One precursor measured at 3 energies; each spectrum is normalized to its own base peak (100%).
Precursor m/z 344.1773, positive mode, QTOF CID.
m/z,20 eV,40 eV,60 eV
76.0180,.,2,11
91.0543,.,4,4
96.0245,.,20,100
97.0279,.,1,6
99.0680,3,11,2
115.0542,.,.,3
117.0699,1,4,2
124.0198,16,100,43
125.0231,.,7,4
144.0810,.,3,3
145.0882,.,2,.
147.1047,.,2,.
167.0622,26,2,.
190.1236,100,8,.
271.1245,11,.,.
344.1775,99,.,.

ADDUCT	[M+H]+
FRAGMENTS	271.1245 C16H16FN2O+, 167.0622 C8H8FN2O+, 124.0198 C6H3FNO+, 99.0680 C5H9NO+, 96.0245 C5H3FN+, 76.0180 C5H2N+
FORMULA	C19H22FN3O2
SMILES	CN(CC1OCCN(C)C1c1ccccc1)C(=O)c1cncc(F)c1
